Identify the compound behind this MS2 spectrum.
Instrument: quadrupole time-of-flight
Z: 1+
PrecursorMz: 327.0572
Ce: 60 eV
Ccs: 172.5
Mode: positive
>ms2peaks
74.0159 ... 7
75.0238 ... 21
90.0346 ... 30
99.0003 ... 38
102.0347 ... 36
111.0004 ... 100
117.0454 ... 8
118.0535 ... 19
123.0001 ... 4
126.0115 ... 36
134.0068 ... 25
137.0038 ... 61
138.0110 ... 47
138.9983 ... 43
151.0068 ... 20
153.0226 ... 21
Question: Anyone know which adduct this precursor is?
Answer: [M+H]+
Question: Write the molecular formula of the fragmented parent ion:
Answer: C14H16ClN2O3S+
Question: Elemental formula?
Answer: C14H15ClN2O3S
Question: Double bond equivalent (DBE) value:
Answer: 8
Question: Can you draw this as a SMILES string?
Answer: CCOC(=O)C(CC)Sc1nnc(-c2ccccc2Cl)o1
Question: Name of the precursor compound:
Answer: ethyl 2-{[5-(2-chlorophenyl)-1,3,4-oxadiazol-2-yl]sulfanyl}butanoate
